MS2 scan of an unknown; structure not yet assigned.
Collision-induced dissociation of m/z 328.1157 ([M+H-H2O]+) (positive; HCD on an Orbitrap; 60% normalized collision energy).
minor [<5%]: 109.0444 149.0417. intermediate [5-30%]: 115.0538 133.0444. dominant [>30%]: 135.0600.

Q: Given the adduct [M+H-H2O]+, what is the neutral mass? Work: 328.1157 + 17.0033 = 345.1190 Da.
34 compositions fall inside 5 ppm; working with C19H20FNO2S (-2.6 ppm; RDBE 10).
Major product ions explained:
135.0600 C9H8F+, loss of C10H11NOS
133.0444 C9H6F+, loss of C10H13NOS
115.0538 C9H7+, loss of C10H12FNOS
109.0444 C7H6F+, loss of C12H13NOS; fluorobenzyl
Fragment-to-structure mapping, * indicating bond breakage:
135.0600 *C1(c2ccc(F)cc2)CC1
133.0444 *C1(c2ccc(F)cc2)CC1
115.0538 *c1ccc(C2(*)CC2)cc1
Identified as 1-(4-fluorophenyl)-N-[(4-hydroxy-4,5,6,7-tetrahydro-1-benzothiophen-4-yl)methyl]cyclopropane-1-carboxamide (C19H20FNO2S); SMILES: O=C(NCC1(O)CCCc2sccc21)C1(c2ccc(F)cc2)CC1
